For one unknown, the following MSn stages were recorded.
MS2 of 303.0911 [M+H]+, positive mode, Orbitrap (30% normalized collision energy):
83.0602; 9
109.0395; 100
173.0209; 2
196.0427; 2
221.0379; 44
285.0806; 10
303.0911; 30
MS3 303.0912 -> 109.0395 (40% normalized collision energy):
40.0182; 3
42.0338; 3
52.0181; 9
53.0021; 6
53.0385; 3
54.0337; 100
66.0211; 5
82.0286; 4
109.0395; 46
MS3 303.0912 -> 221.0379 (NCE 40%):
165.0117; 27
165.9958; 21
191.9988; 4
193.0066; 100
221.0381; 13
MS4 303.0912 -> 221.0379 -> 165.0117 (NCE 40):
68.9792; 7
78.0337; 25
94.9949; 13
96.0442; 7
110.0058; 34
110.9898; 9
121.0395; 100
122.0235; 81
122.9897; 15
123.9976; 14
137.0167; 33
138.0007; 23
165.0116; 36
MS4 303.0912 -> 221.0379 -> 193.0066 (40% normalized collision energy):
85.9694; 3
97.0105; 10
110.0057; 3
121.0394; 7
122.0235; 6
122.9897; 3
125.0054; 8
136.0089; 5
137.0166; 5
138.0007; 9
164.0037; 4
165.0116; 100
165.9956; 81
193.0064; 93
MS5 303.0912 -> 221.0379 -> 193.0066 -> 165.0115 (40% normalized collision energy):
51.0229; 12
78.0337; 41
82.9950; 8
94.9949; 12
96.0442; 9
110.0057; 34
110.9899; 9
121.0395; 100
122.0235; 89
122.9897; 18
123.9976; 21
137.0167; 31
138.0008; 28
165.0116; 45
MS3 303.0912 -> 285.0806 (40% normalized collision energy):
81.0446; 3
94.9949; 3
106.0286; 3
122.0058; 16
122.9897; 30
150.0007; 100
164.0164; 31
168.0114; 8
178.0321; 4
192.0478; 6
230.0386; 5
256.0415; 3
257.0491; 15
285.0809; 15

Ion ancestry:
C14H15N4O2S+ -(C9H10N2OS)-> C5H5N2O+
C14H15N4O2S+ -(C4H6N2)-> C10H9N2O2S+ -(C3H4O)-> C7H5N2OS+
C14H15N4O2S+ -(C4H6N2)-> C10H9N2O2S+ -(C2H4)-> C8H5N2O2S+ -(CO)-> C7H5N2OS+
C14H15N4O2S+ -(H2O)-> C14H13N4OS+
Question: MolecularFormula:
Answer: C14H14N4O2S
Question: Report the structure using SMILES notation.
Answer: CCOc1ccc2nc(NC(=O)c3ccnn3C)sc2c1
